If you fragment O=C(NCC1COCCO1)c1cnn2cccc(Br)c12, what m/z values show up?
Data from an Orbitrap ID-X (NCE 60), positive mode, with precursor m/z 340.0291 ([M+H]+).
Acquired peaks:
**big peaks** 222.9502 [C8H4BrN2O+]
**mid-size peaks** 116.0368 [C7H4N2+] 144.0318 [C8H4N2O+] 194.9552 [C7H4BrN2+] 212.9658
**small peaks** 90.0337 167.9444 184.9709
